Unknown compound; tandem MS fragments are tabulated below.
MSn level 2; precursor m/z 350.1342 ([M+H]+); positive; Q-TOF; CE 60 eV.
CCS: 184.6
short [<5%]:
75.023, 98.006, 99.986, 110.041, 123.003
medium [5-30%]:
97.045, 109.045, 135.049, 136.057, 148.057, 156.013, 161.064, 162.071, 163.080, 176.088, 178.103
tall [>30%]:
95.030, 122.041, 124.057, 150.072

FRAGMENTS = 124.057 C7H7FN+, 122.041 C7H5FN+, 95.030 C6H4F+
FORMULA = C17H20FN3O2S
NAME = N-[1-(4-fluorophenyl)piperidin-4-yl]-2-(methoxymethyl)-1,3-thiazole-4-carboxamide
SMILES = COCc1nc(C(=O)NC2CCN(c3ccc(F)cc3)CC2)cs1
